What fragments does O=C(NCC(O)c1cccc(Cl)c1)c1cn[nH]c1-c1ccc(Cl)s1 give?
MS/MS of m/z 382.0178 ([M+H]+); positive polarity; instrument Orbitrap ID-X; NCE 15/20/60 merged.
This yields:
strong (>30%): 210.9729 [C8H4ClN2OS+]
medium (5-30%): 154.9718 155.9669 174.9963 [C8H3N2OS+] 183.9621 364.0068 [C16H12Cl2N3OS+]
weak (<5%): 119.0730 [C8H9N+] 139.0058 154.0418 [C8H9ClN+] 167.9671 [C7H3ClNS+] 176.0042 182.9781 [C7H4ClN2S+]
